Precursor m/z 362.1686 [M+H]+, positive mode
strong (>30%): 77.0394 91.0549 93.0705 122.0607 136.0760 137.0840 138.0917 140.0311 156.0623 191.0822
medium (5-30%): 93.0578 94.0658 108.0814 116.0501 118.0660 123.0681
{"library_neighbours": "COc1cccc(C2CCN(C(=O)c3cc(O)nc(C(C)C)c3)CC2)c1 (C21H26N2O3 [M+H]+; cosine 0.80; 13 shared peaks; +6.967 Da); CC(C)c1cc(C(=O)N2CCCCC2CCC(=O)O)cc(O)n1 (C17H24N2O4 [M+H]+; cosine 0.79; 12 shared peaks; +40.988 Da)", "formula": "C19H21F2N3O2", "precursor_ion": "C19H22F2N3O2+", "fragments": "156.0623 C8H8F2N+, 140.0311 C7H4F2N+, 137.0840 C8H11NO+", "smiles": "C1CN(C(=O)c2cc(O)nc(C(C)C)c2)CCN1c1cc(F)ccc1F", "instrument": "Bruker timsTOF Pro 2", "collision_energy": "60 eV", "ccs": "196.2"}
